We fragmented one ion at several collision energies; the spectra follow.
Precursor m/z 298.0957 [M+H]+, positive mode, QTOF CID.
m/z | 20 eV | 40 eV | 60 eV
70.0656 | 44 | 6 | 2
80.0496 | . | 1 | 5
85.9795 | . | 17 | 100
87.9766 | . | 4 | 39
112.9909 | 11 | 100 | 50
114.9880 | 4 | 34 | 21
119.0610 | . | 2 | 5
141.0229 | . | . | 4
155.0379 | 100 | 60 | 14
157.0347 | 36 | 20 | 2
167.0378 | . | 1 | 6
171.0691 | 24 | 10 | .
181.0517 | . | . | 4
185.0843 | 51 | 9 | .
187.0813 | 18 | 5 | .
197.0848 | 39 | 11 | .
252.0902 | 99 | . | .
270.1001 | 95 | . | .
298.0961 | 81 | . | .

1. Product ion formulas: 270.1001 C12H17ClN3O2+, 252.0902 C12H15ClN3O+, 155.0379 C7H8ClN2+, 112.9909 C4H2ClN2+, 70.0656 C4H8N+
2. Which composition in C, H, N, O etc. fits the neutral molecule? C13H16ClN3O3
3. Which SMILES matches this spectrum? CC(C)c1ncc(Cl)c(C(=O)N(CC(=O)O)C2CC2)n1
